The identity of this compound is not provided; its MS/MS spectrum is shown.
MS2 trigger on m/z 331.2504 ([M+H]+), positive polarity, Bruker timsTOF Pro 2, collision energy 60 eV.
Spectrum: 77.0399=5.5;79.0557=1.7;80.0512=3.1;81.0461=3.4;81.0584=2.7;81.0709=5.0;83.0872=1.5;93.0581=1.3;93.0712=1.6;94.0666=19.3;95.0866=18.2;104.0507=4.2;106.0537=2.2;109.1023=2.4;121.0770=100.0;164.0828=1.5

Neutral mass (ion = [M+H]+): 331.2504 - 1.0073 = 330.2431 Da.
Mass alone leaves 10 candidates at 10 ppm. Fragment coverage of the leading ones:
C16H31FN4O2 +0.1 ppm, 35%
C17H35N2O2P -1.5 ppm, 35%
C19H30N4O +3.5 ppm, 98%
C12H27FN10 +8.2 ppm, 96%
Fragment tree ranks C19H30N4O first (+3.5 ppm, RDBE 7).
Can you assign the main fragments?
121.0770 C7H9N2+, loss of C12H22N2O
104.0507 C7H6N+, loss of C12H25N3O
95.0866 C7H11+, loss of C12H20N4O
94.0666 C6H8N+, loss of C13H23N3O
81.0709 C6H9+, loss of C13H22N4O
81.0461 C4H5N2+, loss of C15H26N2O
80.0512 C5H6N+, loss of C14H25N3O
77.0399 C6H5+, loss of C13H26N4O
Each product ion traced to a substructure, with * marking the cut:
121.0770 *C1CCc2cn[nH]c2C1
81.0709 *C1(*)CCCCC1
ID: O=C(NC1CCC2(CCCCC2)CC1)NC1CCc2cn[nH]c2C1  FORMULA: C19H30N4O
